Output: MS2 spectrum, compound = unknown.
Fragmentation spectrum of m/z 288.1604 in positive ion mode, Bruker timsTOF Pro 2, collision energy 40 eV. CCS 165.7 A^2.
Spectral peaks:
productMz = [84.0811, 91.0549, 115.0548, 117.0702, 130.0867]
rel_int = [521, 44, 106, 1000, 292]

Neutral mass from [M+H]+: 288.1604 - 1.0073 = 287.1531 Da.
Filtering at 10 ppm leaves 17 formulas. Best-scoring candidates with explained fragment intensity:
C10H21N7OS +1.0 ppm, 95%
C8H23FN5O3P +3.0 ppm, 98%
C17H21NO3 +3.4 ppm, 100%
C11H22N5O2P +7.0 ppm, 95%
Equal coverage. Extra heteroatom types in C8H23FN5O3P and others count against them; C17H21NO3 stands (+3.4 ppm, RDBE 8).
Taking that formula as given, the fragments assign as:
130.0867 C6H12NO2+, loss of C11H10O
117.0702 C9H9+, loss of C8H13NO3
115.0548 C9H7+, loss of C8H15NO3
91.0549 C7H7+, loss of C10H15NO3; benzyl/tropylium
84.0811 C5H10N+, loss of C12H12O3; tetrahydropyridinium (piperidine type)
Identified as O=C(O)C1CCCCN1C(=O)CC1CCc2ccccc21 (molecular formula C17H21NO3).
